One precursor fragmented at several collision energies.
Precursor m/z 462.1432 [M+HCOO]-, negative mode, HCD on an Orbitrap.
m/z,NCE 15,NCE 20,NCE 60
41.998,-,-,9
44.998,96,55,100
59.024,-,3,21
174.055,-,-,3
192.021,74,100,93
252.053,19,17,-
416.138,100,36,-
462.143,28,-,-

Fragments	416.138 C21H23ClN3O4-, 252.053 C11H11ClN3O2-, 59.024 CH3N2O-
Formula	C21H24ClN3O4
Smiles	COc1ccc(CCNC(=O)NC2CC(=O)N(c3ccc(Cl)cc3)C2)cc1OC
